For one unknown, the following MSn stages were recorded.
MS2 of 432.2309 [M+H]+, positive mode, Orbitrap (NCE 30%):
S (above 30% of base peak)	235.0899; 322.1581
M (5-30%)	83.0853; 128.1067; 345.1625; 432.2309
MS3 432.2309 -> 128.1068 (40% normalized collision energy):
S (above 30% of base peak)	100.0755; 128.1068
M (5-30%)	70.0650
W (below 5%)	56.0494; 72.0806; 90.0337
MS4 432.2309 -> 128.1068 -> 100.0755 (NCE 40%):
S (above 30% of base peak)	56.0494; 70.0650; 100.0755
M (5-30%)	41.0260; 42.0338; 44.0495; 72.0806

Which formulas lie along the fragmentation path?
C23H34N3O3S+ -(C16H20N2O2S)-> C7H14NO+ -(C2H4)-> C5H10NO+
FORMULA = C23H33N3O3S
SMILES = CCOc1cccc2sc(N(CCCN3CCOCC3)C(=O)C3CCCCC3)nc12
